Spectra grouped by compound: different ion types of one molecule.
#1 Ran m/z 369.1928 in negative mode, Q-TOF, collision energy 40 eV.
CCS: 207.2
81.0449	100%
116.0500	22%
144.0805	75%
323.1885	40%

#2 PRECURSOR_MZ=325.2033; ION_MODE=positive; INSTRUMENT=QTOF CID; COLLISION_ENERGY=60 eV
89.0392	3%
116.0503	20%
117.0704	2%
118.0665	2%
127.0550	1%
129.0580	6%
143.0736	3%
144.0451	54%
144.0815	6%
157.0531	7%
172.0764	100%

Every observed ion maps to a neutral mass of 324.1946 from 369.1928 as [M+HCOO]-; 324.1960 from 325.2033 as [M+H]+.
So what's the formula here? C19H24N4O. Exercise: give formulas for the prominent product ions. from the [M+HCOO]- precursor, 323.1885 C19H23N4O-, 144.0805 C10H10N-, 116.0500 C8H6N-, 81.0449 C4H5N2-. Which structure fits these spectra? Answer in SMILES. CCn1cc(C(=O)NCC(C)Cn2ccnc2C)c2ccccc21.
